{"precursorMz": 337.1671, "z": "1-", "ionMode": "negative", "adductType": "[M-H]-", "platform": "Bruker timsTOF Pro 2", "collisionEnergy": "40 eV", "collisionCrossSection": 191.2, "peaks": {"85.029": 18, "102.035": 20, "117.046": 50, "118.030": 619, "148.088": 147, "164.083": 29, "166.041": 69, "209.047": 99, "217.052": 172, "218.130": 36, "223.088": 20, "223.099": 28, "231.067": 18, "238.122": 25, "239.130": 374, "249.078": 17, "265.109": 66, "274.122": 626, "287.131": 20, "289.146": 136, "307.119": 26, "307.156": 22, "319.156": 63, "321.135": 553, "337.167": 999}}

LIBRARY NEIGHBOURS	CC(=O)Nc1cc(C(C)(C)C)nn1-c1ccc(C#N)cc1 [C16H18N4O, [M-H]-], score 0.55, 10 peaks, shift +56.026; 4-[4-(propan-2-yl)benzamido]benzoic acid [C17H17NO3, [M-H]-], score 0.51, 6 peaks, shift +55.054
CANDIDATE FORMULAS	C19H22N4O2 (+0.3 ppm), C14H22F4N4O (+4.1 ppm), C18H26O6 (+4.3 ppm), C16H28F2O3S (+4.9 ppm); 36 CHNOPSFCl formulas within 10 ppm
FORMULA	C19H22N4O2
FRAGMENTS	321.135 C18H17N4O2-; 289.146 C18H17N4-; 239.130 C14H15N4-; 217.052 C13H5N4-; 148.088 C8H10N3-
RDBE	11
SMILES	c1(C#N)ccc(-n2nc(C(C)(C)C)cc2NC(=O)C2CCOC2)cc1
